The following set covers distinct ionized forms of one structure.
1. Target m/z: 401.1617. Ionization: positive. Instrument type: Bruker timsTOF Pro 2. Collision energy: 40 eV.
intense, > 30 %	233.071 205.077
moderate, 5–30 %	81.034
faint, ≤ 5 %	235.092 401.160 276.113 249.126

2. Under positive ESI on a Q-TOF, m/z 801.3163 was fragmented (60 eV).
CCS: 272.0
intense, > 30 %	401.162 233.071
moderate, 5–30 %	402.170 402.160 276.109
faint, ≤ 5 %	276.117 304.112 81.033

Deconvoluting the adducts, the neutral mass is 400.1544 from 401.1617 as [M+H]+; 400.1545 from 801.3163 as [2M+H]+.
Candidate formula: C23H20N4O3. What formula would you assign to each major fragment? from the [M+H]+ precursor, 276.113 C17H14N3O+, 233.071 C15H9N2O+, 205.077 C14H9N2+, 81.034 C5H5O+. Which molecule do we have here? N-[(furan-2-yl)methyl]-2-{N-methyl-1-[2-(pyridin-3-yl)quinolin-4-yl]formamido}acetamide. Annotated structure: CN(CC(=O)NCc1ccco1)C(=O)c1cc(-c2cccnc2)nc2ccccc12.
